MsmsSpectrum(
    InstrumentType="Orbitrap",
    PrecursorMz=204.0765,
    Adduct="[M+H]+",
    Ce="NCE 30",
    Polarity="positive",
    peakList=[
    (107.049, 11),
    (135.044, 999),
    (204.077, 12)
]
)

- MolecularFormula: C10H9N3O2
- Can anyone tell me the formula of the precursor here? C10H10N3O2+
- Which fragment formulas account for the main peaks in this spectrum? 135.044 C8H7O2+
- Anyone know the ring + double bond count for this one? 8
- Canonical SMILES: O=C(O)c1cccc(Cn2cncn2)c1
